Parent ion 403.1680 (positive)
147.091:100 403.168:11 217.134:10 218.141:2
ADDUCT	[M+H]+
FORMULA	C21H26N2O4S
SMILES	COc1ccc(S(=O)(=O)Nc2ccc3c(c2)CCCN3C(=O)C(C)C)cc1C
INSTRUMENT	Orbitrap ID-X
COLLISION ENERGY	NCE 30%
